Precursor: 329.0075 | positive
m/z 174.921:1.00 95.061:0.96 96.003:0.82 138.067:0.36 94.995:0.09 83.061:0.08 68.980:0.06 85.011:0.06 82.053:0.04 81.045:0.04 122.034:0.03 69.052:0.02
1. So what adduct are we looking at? [M+H]+
2. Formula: C11H13BrN4OS
3. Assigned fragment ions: 174.921 C5H4BrS+, 138.067 C6H8N3O+, 96.003 C5H4S+, 95.061 C5H7N2+, 94.995 C5H3S+, 85.011 C4H5S+, 83.061 C4H7N2+, 82.053 C4H6N2+
4. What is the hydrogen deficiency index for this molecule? 7
5. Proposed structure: n1(C)nccc1CNC(=O)NCc1ccc(Br)s1
6. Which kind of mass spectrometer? Bruker timsTOF Pro 2
7. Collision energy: 60 eV
8. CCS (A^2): 163.6
